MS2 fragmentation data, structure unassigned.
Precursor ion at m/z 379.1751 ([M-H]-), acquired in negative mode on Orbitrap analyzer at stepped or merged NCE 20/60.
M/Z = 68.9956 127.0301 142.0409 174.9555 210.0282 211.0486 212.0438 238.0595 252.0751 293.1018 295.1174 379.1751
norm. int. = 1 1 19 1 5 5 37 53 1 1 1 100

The [M-H]- assignment implies a neutral mass of 379.1751 + 1.0073 = 380.1824 Da.
36 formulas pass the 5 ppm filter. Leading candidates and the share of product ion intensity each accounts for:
C19H23F3N4O -0.1 ppm, 99%
C17H20N10O +0.6 ppm, 94%
C17H28N6S2 +1.8 ppm, 99%
C16H24N6O5 +4.1 ppm, 98%
Same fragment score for C19H23F3N4O and C17H28N6S2; reported formula C19H23F3N4O (error -0.1 ppm, RDBE 9).
Fragment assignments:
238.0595 C11H7F3N3-, loss of C8H15NO
212.0438 C9H5F3N3-, loss of C10H17NO
211.0486 C10H6F3N2-, loss of C9H16N2O
210.0282 C9H3F3N3-, loss of C10H19NO
142.0409 C8H4N3-, loss of C11H18F3NO
Which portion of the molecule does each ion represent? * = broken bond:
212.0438 *Nc1nc(C(F)(F)F)nc2ccccc12
210.0282 *Nc1nc(C(F)(F)F)nc2ccccc12
142.0409 *Nc1nc(*)nc2ccccc12
The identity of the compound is FC(F)(F)c1nc(NC2CCN(CC3CCCO3)CC2)c2ccccc2n1, formula C19H23F3N4O.
